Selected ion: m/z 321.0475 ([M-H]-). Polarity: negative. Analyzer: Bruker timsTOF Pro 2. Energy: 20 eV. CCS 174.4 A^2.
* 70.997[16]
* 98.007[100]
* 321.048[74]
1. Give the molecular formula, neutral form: C15H15ClN2O2S
2. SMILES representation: Cc1ncsc1C(=O)NC1CCOC1c1ccc(Cl)cc1
